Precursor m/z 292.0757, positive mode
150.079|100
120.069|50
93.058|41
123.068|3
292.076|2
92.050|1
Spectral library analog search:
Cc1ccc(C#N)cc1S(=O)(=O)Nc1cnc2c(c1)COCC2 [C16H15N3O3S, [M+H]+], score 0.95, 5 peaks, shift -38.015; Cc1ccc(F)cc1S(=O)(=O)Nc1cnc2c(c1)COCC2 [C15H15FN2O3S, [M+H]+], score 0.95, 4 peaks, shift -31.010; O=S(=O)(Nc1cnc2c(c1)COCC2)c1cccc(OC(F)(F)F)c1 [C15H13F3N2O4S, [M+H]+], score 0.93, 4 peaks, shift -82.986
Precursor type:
[M+H]+
Empirical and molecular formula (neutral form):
C13H13N3O3S
Assign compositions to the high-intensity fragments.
150.079 C8H10N2O+; 123.068 C7H9NO+; 120.069 C7H8N2+; 93.058 C6H7N+
Functional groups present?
sulfonamide, pyridine
Structure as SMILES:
O=S(=O)(Nc1cnc2c(c1)COCC2)c1cccnc1
Instrument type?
Bruker timsTOF Pro 2
Collision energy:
40 eV
Collision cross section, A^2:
166.5
